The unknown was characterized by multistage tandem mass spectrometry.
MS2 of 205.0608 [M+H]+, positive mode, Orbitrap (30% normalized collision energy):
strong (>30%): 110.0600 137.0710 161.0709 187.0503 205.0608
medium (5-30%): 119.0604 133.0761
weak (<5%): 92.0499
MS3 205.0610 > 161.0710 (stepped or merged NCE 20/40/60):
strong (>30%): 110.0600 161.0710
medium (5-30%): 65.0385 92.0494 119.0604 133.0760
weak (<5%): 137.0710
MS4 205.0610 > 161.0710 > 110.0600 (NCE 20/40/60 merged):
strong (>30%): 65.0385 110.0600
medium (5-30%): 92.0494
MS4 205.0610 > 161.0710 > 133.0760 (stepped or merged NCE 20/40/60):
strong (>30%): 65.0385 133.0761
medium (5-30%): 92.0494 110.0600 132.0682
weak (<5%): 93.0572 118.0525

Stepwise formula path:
C10H9N2O3+ -(CO2)-> C9H9N2O+ -(C3HN)-> C6H8NO+
C10H9N2O3+ -(CO2)-> C9H9N2O+ -(CO)-> C8H9N2+
- What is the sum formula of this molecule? C10H8N2O3
- Structural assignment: C(=O)(O)c1cnc2cc(C)ccn2c1=O
